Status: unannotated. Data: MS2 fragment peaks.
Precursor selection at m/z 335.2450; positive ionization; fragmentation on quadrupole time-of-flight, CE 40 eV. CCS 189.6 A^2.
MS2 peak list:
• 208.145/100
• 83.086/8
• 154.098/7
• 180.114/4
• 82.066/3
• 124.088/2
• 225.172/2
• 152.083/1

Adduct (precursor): [M+H]+
Monoisotopic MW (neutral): 334.2369
Suggest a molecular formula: C18H30N4O2
Sum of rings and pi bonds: 6
Substructures: amide, aniline nitrogen, piperidine
Enter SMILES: C1CCCC1CC(=O)NC1CCN(c2noc(C(C)(C)C)n2)CC1
Library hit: N-[1-(5-tert-butyl-1,2,4-oxadiazol-3-yl)piperidin-4-yl]-2-cyclopentylacetamide
